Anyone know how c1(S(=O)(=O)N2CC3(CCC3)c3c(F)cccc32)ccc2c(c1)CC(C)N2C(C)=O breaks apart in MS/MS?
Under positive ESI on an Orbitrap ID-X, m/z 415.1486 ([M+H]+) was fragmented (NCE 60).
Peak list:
DOMINANT at m/z 148.0562.
INTERMEDIATE at m/z 118.0655, 132.0813, 148.0764, 174.0923, 175.1000.
MINOR at m/z 105.0700, 109.0399, 117.0578, 131.0734, 133.0889, 146.0970.
